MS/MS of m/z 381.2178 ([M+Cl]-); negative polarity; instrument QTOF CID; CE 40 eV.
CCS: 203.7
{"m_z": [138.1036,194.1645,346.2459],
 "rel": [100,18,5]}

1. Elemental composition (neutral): C18H30N6O
2. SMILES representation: CC(C)(C)c1cc(NC(=O)NCCCn2ccnc2)n(C(C)(C)C)n1
